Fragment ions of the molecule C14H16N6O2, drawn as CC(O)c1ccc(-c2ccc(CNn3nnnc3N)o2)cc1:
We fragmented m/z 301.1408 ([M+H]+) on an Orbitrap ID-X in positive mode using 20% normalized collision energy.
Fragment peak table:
large (above 30% of base peak): 184.0880 201.0908 [C13H13O2+]. medium (5-30%): 216.1018 [C13H14NO2+] 283.1305 [C14H15N6O+]. small (below 5%): 183.0803 [C13H11O+].
